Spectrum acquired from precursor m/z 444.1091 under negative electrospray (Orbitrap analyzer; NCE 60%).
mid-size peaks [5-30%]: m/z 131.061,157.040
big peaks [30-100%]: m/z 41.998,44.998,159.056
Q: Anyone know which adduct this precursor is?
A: [M+HCOO]-
Q: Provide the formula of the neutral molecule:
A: C19H18ClN5O3
Q: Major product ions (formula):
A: 159.056 C9H7N2O-, 131.061 C8H7N2-, 41.998 CNO-
Q: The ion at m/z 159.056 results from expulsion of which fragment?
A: C11H12ClN3O4
Q: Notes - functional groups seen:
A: amide, urea, benzene ring, aryl chloride
Q: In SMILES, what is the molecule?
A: NC(=O)N1CCc2cc(NC(=O)c3cc(N4CCNC4=O)ccc3Cl)ccc21
